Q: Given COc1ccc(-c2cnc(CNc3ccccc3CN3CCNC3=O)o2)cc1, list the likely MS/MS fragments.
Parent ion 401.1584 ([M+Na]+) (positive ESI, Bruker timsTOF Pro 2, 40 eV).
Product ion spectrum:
strong (>30%): 107.0217 213.0875 401.1582
medium (5-30%): 226.0944 133.0647
weak (<5%): 169.0391 118.0657 156.0658 188.0690
Ion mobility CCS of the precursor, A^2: 201.3
